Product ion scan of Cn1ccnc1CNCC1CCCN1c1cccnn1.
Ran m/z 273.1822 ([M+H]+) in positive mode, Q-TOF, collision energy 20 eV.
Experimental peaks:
strong (>30%): 162.1037 [C9H12N3+] 191.1304 [C10H15N4+] 273.1828 [C14H21N6+]
medium (5-30%): 95.0595 [C5H7N2+] 163.1229 [C10H15N2+]
weak (<5%): 96.0585 97.0778 [C5H9N2+] 134.0718 [C7H8N3+]
Ion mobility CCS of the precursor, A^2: 159.2
